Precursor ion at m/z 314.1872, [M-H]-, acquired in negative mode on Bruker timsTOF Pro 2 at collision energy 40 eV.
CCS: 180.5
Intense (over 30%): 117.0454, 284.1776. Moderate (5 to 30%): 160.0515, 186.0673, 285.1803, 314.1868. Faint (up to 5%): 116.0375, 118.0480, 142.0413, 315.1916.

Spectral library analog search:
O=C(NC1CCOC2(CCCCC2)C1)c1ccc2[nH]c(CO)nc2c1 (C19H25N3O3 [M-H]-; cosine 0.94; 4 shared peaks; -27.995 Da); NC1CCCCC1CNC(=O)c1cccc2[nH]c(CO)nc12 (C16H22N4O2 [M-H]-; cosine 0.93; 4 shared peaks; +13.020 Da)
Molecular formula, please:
C18H25N3O2
What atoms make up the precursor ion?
C18H24N3O2-
Give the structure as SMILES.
c12cccc(C(=O)NC(C)CC3CCCCC3)c1nc(CO)[nH]2
